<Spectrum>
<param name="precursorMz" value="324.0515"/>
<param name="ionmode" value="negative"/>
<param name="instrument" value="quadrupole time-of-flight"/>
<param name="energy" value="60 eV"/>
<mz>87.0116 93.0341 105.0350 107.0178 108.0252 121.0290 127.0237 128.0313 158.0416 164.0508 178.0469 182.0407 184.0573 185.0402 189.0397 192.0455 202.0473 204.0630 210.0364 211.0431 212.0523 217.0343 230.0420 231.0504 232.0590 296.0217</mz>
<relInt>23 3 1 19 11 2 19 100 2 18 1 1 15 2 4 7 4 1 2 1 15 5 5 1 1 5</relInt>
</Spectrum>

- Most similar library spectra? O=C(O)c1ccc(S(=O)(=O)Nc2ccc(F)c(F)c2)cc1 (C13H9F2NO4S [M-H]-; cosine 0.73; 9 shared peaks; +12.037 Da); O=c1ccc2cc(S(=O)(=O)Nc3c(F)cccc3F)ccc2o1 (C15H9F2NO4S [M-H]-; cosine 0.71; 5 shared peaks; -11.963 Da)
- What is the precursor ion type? [M-H]-
- Formulas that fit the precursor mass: C15H13F2NO3S (+1.1 ppm), C10H16F5NOS2 (-1.8 ppm), C11H17Cl2N3O4 (-2.6 ppm), C8H13F5N3O3P (-8.3 ppm); 80 CHNOPSFCl formulas within 10 ppm
- Elemental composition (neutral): C15H13F2NO3S
- Losses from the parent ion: C2H4 (ethylene) to 296.0217
- Annotated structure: O=S(=O)(Nc1cc(F)ccc1F)c1ccc2c(c1)CCCO2
